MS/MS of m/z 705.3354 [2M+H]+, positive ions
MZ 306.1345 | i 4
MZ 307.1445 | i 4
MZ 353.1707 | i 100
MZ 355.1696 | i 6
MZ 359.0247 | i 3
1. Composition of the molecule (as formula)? C18H20N6O2
2. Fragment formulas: 353.1707 C18H21N6O2+, 306.1345 C17H16N5O+
3. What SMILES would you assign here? O=C(NC1CC(Cn2ccnc2)CC1O)c1ccc(-n2cnnc2)cc1
4. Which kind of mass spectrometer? Bruker timsTOF Pro 2
5. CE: 40 eV
